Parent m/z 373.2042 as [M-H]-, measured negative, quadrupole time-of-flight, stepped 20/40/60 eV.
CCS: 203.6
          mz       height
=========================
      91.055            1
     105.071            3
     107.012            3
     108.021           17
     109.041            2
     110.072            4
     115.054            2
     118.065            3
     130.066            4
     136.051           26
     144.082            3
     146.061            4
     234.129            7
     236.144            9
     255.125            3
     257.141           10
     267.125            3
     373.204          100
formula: C23H26N4O
smiles: CCn1cc(NC(=O)N(Cc2ccc(C)cc2)C2CCc3ccccc32)cn1
